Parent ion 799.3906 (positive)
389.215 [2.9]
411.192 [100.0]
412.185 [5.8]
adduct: [2M+Na]+
formula: C21H28N2O5
instrument: Bruker timsTOF Pro 2
collision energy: 40 eV
